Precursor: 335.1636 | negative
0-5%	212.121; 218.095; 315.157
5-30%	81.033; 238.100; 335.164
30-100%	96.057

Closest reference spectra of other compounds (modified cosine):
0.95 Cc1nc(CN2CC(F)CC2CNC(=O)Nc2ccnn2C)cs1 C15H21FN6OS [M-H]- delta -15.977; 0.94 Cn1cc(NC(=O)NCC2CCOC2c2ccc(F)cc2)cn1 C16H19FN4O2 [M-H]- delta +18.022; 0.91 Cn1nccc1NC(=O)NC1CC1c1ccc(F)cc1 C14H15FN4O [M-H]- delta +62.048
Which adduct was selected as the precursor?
[M-H]-
Suggest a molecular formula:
C15H21FN6O2
Notes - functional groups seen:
tertiary amine; urea; pyrrolidine; pyrazole
Write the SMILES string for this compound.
Cc1cc(CN2CC(F)CC2CNC(=O)Nc2ccnn2C)on1
Which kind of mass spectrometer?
Bruker timsTOF Pro 2
CE:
20 eV
CCS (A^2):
187.8
